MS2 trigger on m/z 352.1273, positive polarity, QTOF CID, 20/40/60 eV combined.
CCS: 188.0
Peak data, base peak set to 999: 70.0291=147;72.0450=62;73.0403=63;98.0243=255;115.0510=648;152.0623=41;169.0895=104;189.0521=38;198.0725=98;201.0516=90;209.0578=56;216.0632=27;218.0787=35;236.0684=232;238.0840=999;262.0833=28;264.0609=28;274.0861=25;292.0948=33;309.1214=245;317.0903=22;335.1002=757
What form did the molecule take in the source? [M+H]+
What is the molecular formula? C17H16F3N3O2
SMILES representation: NC(=O)NCCC(=O)Nc1ccc(-c2ccccc2)c(C(F)(F)F)c1
